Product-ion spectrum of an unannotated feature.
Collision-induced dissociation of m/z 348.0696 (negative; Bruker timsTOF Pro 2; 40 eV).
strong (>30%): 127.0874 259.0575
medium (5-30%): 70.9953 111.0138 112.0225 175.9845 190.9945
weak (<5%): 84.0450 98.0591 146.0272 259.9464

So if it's [M+HCOO]-, the molecule itself is 348.0696 - 44.9982 = 303.0714 Da.
Mass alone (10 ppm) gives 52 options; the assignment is C11H17N3O3S2, error +0.9 ppm, RDBE 5.
Consistent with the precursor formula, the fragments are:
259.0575 C10H15N2O2S2-, loss of C2H3NO3
190.9945 C5H7N2O2S2-, loss of C7H11NO3
175.9845 C5H6NO2S2-, loss of C7H12N2O3
146.0272 C5H8NO2S-, loss of C7H10N2O3S
127.0874 C6H11N2O-, loss of C6H7NO4S2
112.0225 C5H6NS-, loss of C7H12N2O5S
Likely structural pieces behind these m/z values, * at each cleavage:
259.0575 *C1CN(S(=O)(=O)c2sc(C)nc2C)CC1C
190.9945 *N(*)S(=O)(=O)c1sc(C)nc1C
175.9845 *S(=O)(=O)c1sc(C)nc1C
146.0272 *C1CN(S(*)(=O)=O)CC1C
The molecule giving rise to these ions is Cc1nc(C)c(S(=O)(=O)N2CC(C)C(C(N)=O)C2)s1 (C11H17N3O3S2).
